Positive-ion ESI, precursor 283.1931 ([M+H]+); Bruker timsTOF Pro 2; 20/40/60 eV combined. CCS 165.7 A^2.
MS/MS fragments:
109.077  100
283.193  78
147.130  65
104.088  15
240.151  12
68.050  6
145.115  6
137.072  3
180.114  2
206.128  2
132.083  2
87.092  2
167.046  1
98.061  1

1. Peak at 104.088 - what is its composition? C5H11FN+
2. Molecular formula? C14H23FN4O
3. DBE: 5
4. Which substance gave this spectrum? 2-(3,5-dimethyl-1H-pyrazol-4-yl)-1-[4-(3-fluoropropyl)piperazin-1-yl]ethan-1-one
5. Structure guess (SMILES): Cc1n[nH]c(C)c1CC(=O)N1CCN(CCCF)CC1
